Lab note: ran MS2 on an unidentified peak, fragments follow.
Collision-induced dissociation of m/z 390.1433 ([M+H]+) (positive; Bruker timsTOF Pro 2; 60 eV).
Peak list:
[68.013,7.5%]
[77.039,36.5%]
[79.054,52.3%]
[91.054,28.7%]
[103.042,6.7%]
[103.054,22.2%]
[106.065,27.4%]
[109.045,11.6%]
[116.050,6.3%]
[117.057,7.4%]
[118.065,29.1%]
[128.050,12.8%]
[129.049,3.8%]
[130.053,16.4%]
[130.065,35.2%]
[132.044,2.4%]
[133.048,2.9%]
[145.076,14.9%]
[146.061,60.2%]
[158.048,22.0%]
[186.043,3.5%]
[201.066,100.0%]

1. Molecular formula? C20H18F3N3O2
2. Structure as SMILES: Cc1ccc(-n2[nH]c(C(=O)NC(Cc3ccccc3)C(F)(F)F)cc2=O)cc1
